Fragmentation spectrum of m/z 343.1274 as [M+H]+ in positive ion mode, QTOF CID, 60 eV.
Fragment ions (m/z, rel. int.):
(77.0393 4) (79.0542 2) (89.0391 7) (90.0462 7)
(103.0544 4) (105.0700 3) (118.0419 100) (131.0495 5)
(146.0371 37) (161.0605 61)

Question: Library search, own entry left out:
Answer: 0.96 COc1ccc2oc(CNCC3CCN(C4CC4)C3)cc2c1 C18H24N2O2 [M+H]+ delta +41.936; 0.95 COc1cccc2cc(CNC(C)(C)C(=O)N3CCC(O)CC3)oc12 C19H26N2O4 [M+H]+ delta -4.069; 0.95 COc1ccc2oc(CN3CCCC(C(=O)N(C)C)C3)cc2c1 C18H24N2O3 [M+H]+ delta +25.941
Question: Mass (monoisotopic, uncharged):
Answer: 342.1191
Question: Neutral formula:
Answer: C16H17F3N2O3
Question: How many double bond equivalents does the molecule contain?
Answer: 8
Question: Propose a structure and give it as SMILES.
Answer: COc1ccc2oc(CN3CC(C(N)=O)C(C(F)(F)F)C3)cc2c1
